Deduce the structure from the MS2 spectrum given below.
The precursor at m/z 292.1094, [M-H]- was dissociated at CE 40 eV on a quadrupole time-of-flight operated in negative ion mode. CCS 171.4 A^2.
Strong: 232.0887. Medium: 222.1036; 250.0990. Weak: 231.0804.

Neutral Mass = 293.1164
Precursor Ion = C17H14N3O2-
Fragments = 250.0990 C15H12N3O-; 232.0887 C15H10N3-; 222.1036 C14H12N3-
Neutral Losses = C2H2O (ketene) to 250.0990
Formula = C17H15N3O2
Rdbe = 12
Groups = amide, benzene ring
Smiles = CC(=O)Nc1c(C)cccc1-c1nc2ccccc2nc1O
